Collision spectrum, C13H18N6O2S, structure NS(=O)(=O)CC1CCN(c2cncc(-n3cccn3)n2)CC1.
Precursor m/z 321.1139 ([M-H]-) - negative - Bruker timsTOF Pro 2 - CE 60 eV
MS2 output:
ion 61.970: 149
ion 63.962: 182
ion 78.973: 649
ion 79.981: 1000
ion 159.062: 25
ion 160.061: 45
Collision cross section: 183.4
